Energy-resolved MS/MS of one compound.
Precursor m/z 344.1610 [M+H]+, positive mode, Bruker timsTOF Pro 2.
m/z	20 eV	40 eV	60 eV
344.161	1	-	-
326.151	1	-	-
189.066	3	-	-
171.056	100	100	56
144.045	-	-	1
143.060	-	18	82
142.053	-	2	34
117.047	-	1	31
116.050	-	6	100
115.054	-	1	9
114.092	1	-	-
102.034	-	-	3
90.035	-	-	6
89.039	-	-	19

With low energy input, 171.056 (C10H7N2O+) is the prominent product ion; with high energy input, 116.050 (C8H6N+) is.
Q: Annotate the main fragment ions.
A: 171.056 C10H7N2O+; 143.060 C9H7N2+; 142.053 C9H6N2+; 116.050 C8H6N+; 89.039 C7H5+
Q: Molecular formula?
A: C18H21N3O4
Q: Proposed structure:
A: O=C(O)CCN(C(=O)c1ccc(-n2cccn2)cc1)C1CCOCC1
